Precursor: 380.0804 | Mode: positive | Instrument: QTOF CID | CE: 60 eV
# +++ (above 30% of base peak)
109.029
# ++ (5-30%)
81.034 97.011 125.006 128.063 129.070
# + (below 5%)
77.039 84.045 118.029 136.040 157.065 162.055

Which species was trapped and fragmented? [M+H]+. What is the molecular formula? C17H17NO7S. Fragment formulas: 162.055 C9H8NO2+; 125.006 C6H5OS+; 118.029 C7H4NO+; 109.029 C6H5O2+; 97.011 C5H5S+; 81.034 C5H5O+. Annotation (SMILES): O=C(O)C1CN(C(=O)c2occc2CS(=O)(=O)c2ccccc2)CCO1.
